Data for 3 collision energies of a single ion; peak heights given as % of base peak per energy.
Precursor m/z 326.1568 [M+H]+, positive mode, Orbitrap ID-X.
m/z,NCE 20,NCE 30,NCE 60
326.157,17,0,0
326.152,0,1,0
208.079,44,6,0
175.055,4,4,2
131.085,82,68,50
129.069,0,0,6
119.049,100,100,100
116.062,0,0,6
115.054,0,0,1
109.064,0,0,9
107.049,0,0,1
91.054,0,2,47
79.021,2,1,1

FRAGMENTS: 208.079 C11H14NOS+; 131.085 C10H11+; 119.049 C8H7O+; 91.054 C7H7+
FORMULA: C20H23NOS
SMILES: Cc1ccccc1C(=O)N1CCSC(c2ccccc2C)CC1
